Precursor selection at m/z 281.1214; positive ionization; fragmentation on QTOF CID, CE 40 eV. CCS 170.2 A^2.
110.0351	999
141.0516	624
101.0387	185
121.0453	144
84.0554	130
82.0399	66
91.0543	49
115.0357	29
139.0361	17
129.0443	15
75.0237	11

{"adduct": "[M+H]+", "formula": "C13H14F2N4O", "rdbe": "8", "smiles": "CC(c1ccc(F)c(F)c1)N(C)C(=O)Nc1cn[nH]c1"}
